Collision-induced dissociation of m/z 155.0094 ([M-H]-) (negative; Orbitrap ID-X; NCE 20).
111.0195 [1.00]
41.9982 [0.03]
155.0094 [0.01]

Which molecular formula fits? C5H4N2O4
Biosynthetic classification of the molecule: Alkaloids > Pseudoalkaloids
functional_groups: carboxylic acid, pyrimidine
What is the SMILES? O=C(O)c1cc(=O)[nH]c(=O)[nH]1
What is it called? Orotate
List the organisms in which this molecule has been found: Homo sapiens
